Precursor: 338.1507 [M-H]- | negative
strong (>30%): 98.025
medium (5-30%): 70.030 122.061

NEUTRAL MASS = 339.1583
FORMULA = C19H21N3O3
SMILES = Cc1cc(C)c(CNC(=O)C2CC(=O)N(c3ccccc3)C2)c(=O)[nH]1
INSTRUMENT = Bruker timsTOF Pro 2
COLLISION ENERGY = 40 eV
CCS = 186.5
